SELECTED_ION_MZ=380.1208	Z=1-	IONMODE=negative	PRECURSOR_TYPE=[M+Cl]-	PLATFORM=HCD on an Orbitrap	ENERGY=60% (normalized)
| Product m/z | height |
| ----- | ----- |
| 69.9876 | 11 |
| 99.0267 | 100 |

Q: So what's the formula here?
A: C18H23N3O2S
Q: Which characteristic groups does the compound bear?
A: amide; benzene ring
Q: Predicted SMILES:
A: CCCc1nnsc1C(=O)NCC1(c2ccccc2)CCOCC1
